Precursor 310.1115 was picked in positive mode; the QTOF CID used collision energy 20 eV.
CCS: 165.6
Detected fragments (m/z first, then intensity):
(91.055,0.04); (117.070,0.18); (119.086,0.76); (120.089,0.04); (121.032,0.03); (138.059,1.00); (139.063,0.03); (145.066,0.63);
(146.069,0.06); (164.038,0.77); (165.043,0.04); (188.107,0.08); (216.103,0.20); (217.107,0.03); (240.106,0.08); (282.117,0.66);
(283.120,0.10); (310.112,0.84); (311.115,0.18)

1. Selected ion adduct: [M+H]+
2. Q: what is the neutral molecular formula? C15H19NO4S
3. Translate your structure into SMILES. CCS(=O)(=O)CCN1C(=O)CC(C)(c2ccccc2)C1=O
